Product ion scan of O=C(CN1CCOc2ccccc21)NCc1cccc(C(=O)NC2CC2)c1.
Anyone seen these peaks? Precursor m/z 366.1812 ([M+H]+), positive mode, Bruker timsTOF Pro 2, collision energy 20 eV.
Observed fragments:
mz,intensity
146.061,4
148.076,100
281.130,10
309.124,45
366.182,27
